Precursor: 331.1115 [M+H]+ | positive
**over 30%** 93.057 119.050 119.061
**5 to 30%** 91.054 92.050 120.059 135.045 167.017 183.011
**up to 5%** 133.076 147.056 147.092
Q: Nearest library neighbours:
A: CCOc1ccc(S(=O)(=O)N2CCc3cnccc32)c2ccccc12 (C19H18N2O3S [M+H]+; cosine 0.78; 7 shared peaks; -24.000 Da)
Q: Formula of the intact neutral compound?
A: C17H18N2O3S
Q: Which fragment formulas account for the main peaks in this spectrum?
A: 167.017 C8H7O2S+; 119.061 C7H7N2+; 119.050 C8H7O+; 93.057 C6H7N+; 92.050 C6H6N+
Q: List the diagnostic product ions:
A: 91.054 = benzyl/tropylium
Q: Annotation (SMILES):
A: O=S(=O)(c1ccc2c(c1)CCO2)N(Cc1ccccn1)C1CC1
Q: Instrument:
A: Bruker timsTOF Pro 2
Q: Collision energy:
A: 40 eV
Q: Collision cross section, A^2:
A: 174.6
